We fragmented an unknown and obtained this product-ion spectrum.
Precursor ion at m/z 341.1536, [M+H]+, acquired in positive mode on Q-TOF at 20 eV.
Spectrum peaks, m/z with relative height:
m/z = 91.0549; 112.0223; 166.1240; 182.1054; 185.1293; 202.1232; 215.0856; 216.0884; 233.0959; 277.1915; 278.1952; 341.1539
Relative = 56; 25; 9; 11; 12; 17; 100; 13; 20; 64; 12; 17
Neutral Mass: 340.1457
Precursor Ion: C16H25N2O4S+
Diagnostic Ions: 91.0549 = benzyl/tropylium
Formula: C16H24N2O4S
Rdbe: 6
Groups: amide, alcohol, sulfonamide, benzene ring, piperidine
Smiles: O=C(NCCCO)C1CCN(S(=O)(=O)Cc2ccccc2)CC1
Name: N-(3-hydroxypropyl)-1-phenylmethanesulfonylpiperidine-4-carboxamide
